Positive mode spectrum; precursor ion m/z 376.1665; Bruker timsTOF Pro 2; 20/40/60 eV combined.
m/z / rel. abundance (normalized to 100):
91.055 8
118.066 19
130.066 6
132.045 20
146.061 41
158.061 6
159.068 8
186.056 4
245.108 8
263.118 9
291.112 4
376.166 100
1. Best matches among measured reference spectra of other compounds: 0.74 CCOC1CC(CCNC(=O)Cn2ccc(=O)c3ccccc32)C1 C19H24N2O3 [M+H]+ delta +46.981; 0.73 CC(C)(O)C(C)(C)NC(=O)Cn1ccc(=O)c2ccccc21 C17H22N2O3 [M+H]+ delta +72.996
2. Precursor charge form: [M+H]+
3. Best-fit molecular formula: C22H21N3O3
4. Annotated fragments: 263.118 C17H15N2O+; 245.108 C17H13N2+; 159.068 C10H9NO+; 158.061 C10H8NO+; 146.061 C9H8NO+; 132.045 C8H6NO+; 118.066 C8H8N+; 91.055 C7H7+
5. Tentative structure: N(C(=O)Cn1ccc(=O)c2ccccc21)c1cccc(CN2CCCC2=O)c1
